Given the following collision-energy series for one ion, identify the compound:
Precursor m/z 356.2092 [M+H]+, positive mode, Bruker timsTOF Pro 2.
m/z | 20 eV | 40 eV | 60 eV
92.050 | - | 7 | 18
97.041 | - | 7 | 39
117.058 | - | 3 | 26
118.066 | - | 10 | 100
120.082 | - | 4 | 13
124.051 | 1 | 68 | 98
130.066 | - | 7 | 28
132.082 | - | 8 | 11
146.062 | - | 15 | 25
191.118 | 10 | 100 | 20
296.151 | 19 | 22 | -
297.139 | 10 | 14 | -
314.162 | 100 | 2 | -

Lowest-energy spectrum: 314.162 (C16H20N5O2+) on top. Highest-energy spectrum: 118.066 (C8H8N+) on top.
Formula	C19H25N5O2
Smiles	n1ccnc(NCC2CC(=O)N(CC)C2c2cccnc2)c1OC(C)C
